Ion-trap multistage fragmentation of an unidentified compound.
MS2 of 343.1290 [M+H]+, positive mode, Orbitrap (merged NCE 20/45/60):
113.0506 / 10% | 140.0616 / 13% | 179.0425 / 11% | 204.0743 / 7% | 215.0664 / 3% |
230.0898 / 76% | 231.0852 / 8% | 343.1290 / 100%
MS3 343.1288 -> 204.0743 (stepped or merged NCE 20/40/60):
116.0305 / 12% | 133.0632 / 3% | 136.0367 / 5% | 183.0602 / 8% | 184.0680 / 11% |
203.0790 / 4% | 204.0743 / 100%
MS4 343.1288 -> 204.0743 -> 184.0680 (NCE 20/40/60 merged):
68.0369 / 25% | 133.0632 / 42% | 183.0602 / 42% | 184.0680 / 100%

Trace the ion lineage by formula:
C14H15F4N6+ -(C6H6FN3)-> C8H9F3N3+ -(FH)-> C8H8F2N3+
- Formula: C14H14F4N6
- 2D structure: Cc1cc(C(F)(F)F)nc(N2CCN(c3ncncc3F)CC2)n1
